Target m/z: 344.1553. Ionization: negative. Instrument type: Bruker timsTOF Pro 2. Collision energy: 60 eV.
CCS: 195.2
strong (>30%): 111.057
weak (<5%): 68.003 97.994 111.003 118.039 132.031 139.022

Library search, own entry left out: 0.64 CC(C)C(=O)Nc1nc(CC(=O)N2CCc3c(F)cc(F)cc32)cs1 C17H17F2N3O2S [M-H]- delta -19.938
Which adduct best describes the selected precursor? [M-H]-
Candidate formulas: C17H23N5OS (+0.7 ppm), C12H18F3N9 (-3.3 ppm), C12H23F4N5S (+4.5 ppm), C13H25F2NO7 (+7.7 ppm); 46 CHNOPSFCl formulas within 10 ppm
Elemental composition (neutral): C17H23N5OS
What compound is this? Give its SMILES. CC(C)C(=O)Nc1nc(CN2CCN(c3ccccn3)CC2)cs1
